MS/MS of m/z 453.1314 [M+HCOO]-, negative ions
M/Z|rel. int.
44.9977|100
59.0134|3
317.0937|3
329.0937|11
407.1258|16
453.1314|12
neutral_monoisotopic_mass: 408.1340
Formula: C21H25ClO6
What's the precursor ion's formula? C22H26ClO8-
Which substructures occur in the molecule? alcohol; benzene ring; aryl chloride
Compound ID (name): Dapagliflozin
Predicted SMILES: CCOc1ccc(Cc2cc(C3OC(CO)C(O)C(O)C3O)ccc2Cl)cc1
Which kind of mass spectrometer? Orbitrap ID-X, MSn scans merged into one pseudo-MS2
Which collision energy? NCE 15/20/40/60 merged
